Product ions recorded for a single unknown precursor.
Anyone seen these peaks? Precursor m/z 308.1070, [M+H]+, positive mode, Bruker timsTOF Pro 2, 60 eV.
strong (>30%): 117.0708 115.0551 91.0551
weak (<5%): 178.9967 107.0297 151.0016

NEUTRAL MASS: 307.0991
DIAGNOSTIC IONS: 91.0551 = benzyl/tropylium
FORMULA: C14H17N3O3S
GROUPS: aniline nitrogen; sulfonamide; benzene ring
SMILES: Cc1onc(N)c1S(=O)(=O)N(C)C1CCc2ccccc21
